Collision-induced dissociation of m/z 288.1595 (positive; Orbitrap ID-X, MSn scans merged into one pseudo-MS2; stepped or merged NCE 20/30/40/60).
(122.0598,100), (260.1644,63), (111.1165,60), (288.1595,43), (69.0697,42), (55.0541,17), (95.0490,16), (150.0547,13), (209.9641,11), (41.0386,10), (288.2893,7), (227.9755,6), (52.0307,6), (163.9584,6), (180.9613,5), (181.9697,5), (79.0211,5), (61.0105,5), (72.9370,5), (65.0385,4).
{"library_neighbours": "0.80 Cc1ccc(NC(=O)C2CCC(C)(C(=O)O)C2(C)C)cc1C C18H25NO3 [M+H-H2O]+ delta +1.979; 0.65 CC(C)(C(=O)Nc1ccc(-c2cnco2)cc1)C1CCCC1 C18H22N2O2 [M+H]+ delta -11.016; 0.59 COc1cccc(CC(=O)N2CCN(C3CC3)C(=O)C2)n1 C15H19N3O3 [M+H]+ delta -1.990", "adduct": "[M+H-H2O]+", "formula": "C17H23NO4", "fragments": "260.1644 C16H22NO2+, 122.0598 C7H8NO+, 111.1165 C8H15+", "rdbe": "7", "smiles": "OC(=O)C1(C)CCC(C(=O)Nc2ccc(OC)cc2)C1(C)C", "name": "3-[(4-Methoxyanilino)carbonyl]-1,2,2-trimethylcyclopentanecarboxylic acid"}
